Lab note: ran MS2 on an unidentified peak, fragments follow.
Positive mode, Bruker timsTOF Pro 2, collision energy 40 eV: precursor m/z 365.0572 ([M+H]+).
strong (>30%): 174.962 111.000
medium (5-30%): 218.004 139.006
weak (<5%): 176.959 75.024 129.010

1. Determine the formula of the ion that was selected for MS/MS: C13H18ClN2O6S+
2. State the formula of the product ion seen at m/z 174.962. C6H4ClO2S+
3. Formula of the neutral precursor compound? C13H17ClN2O6S
4. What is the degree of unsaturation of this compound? 6
5. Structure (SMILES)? CN(CC(=O)NCC(C)(O)C(=O)O)S(=O)(=O)c1ccc(Cl)cc1
